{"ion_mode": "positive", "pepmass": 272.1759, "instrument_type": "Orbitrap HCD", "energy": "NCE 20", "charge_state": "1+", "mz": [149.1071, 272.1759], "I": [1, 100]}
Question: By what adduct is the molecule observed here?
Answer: [M+H]+
Question: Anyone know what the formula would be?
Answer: C16H21N3O
Question: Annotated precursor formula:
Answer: C16H22N3O+
Question: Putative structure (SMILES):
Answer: CC1(C)CCC(NC(=O)c2ccc3cncn3c2)CC1
